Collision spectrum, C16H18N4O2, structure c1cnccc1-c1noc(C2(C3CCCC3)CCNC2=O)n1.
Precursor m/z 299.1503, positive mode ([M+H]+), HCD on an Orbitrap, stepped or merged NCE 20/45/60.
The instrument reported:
> 299.1504 1.00 C16H19N4O2+
> 121.0395 0.87
> 105.0446 0.25
> 174.0663 0.06 C9H8N3O+
> 120.0555 0.05 C6H6N3+
> 79.0415 0.04 C5H5N+
> 229.0722 0.03 C11H9N4O2+
> 175.0742 0.03
> 173.0585 0.03 C9H7N3O+
